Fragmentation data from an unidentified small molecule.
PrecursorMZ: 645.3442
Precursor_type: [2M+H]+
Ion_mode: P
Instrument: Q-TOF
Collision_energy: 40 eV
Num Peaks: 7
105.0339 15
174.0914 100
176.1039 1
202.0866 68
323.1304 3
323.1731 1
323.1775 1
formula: C20H22N2O2
smiles: CCc1ccccc1NC(=O)C1CCCN1C(=O)c1ccccc1
